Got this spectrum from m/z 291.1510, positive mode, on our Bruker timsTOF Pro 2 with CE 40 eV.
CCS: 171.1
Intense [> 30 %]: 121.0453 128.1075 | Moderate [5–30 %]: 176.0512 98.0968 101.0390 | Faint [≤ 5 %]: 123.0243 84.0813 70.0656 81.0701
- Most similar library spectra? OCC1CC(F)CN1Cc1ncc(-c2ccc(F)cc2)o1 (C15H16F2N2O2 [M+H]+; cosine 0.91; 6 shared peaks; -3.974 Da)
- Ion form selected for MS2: [M+H]+
- Which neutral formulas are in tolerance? C11H22F4N2S (-0.9 ppm), C16H19FN2O2 (+2.3 ppm), C13H23FN2O2S (-9.3 ppm); 19 CHNOPSFCl formulas within 10 ppm
- Which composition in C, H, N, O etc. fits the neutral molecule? C16H19FN2O2
- Please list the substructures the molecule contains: tertiary amine; benzene ring; morpholine; aryl fluoride
- SMILES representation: c1cc(-c2cnc(CN3CCOC(C)(C)C3)o2)ccc1F
- Name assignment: 4-{[5-(4-fluorophenyl)-1,3-oxazol-2-yl]methyl}-2,2-dimethylmorpholine
